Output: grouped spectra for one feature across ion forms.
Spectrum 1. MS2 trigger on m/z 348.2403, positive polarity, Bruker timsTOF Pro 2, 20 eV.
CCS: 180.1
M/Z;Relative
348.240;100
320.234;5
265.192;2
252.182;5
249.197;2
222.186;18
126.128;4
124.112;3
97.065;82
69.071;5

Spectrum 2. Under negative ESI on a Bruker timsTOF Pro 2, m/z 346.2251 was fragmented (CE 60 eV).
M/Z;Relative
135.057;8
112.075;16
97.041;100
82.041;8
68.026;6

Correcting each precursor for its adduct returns 347.2330 from 348.2403 as [M+H]+, 347.2324 from 346.2251 as [M-H]-.
1. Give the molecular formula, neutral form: C18H29N5O2
2. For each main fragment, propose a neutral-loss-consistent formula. from the [M-H]- precursor, 112.075 C6H10NO-; 82.041 C3H4N3-; 68.026 C2H2N3-
3. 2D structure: CCC1(C(=O)N2CCC(NC(=O)Cn3ccnn3)CC(C)(C)C2)CC1
